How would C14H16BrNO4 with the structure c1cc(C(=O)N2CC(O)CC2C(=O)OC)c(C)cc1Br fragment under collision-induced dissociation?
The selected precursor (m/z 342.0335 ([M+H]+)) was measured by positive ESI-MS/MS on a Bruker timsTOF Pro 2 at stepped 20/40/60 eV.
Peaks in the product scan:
MAJOR (>30%):
90.0465 [C7H6+] 168.9652 [C7H6Br+] 196.9602 [C8H6BrO+]
MODERATE (5-30%):
89.0390 [C7H5+] 342.0335 [C14H17BrNO4+]
CCS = 166.6
